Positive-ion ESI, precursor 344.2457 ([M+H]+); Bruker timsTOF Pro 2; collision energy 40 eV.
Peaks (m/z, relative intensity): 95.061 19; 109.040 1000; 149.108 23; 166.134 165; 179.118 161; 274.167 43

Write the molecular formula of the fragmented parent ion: C19H30N5O+
Loss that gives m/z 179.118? C9H15N3
Which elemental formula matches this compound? C19H29N5O
What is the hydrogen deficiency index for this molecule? 8
Substructure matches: amide; pyrrolidine; pyrazole
Connectivity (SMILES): CCC(CC)n1nc(C(=O)N2CCC(Cc3cnn(C)c3)C2)cc1C
